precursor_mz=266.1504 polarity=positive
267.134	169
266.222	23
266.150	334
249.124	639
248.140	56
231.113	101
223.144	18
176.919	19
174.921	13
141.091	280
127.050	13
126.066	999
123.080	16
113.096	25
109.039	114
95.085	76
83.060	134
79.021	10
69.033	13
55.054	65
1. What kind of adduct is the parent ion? [M+H]+
2. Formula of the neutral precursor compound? C13H19N3O3
3. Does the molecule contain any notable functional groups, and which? amide
4. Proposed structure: CCC1CC(C(=O)Nc2c[nH]c(C(N)=O)c2)CCO1
5. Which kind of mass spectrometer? Orbitrap ID-X
6. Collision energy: 20% (normalized)
